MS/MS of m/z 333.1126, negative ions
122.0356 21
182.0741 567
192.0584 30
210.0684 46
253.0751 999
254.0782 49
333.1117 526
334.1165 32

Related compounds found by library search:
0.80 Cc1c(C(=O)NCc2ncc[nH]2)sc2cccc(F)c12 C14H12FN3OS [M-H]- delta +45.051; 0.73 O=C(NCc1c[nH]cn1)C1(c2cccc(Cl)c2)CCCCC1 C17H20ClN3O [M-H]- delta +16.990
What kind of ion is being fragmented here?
[M-H]-
Which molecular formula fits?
C16H19ClN4O2
Which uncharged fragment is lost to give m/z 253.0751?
C4H4N2
Structural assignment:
O=C(NCc1cc[nH]n1)C(=O)Nc1c(CC)ccc(Cl)c1CC
Instrument:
Bruker timsTOF Pro 2
CE:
20/40/60 eV combined
CCS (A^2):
179.9
